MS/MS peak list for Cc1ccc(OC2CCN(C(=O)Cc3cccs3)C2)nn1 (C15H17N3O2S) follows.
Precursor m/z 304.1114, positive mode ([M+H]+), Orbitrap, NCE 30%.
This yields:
194.063:0.16 [C10H12NOS+]  163.087:0.06 [C9H11N2O+]  111.055:0.12 [C5H7N2O+]  97.010:0.03 [C5H5S+]  96.044:0.04 [C5H6NO+]  70.065:1.00 [C4H8N+]
